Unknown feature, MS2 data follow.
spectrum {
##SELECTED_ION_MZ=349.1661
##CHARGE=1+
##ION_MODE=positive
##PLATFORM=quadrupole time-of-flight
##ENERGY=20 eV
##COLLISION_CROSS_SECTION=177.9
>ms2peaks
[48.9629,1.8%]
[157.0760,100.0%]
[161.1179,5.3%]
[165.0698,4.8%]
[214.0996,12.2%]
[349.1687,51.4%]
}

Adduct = [M+H]+
Formula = C20H20N4O2
Smiles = CNC(=O)C1CN(Cc2ccn(-c3ccccc3)n2)c2ccccc2O1
